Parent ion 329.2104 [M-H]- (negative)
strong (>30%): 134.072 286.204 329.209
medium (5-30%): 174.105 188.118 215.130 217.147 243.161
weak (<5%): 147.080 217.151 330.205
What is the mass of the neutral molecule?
330.2168
Formula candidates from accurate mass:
C17H26N6O (+2.6 ppm), C19H32F2S (-4.9 ppm), C12H26F4N6 (+6.6 ppm); 17 CHNOPSFCl formulas within 10 ppm
Which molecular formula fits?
C17H26N6O
Rings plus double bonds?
8
Putative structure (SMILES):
O=C1NCCN1CCN1CC(c2nc(C3CC3)n[nH]2)C(C2CC2)C1
Record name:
1-{2-[(3R,4R)-3-cyclopropyl-4-(3-cyclopropyl-1H-1,2,4-triazol-5-yl)pyrrolidin-1-yl]ethyl}imidazolidin-2-one
MS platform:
Bruker timsTOF Pro 2
Energy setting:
40 eV
CCS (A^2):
182.9
